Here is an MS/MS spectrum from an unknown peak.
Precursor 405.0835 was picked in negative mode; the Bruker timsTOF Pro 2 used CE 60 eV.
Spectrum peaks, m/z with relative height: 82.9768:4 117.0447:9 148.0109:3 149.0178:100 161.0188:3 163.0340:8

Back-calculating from [M-H]-, 405.0835 + 1.0073 yields a neutral mass of 406.0908 Da.
Accurate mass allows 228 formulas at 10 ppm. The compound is C18H16F2N4O3S (-0.8 ppm, 12 rings plus double bonds).
The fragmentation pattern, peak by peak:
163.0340 C8H7N2S-, loss of C10H8F2N2O3
149.0178 C7H5N2S-, loss of C11H10F2N2O3
117.0447 C7H5N2-, loss of C11H10F2N2O3S
82.9768 CHF2S-, loss of C17H14N4O3
Record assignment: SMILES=COC(=O)C(NC(=O)Cn1c(SC(F)F)nc2ccccc21)c1ccccn1; formula=C18H16F2N4O3S
Stereo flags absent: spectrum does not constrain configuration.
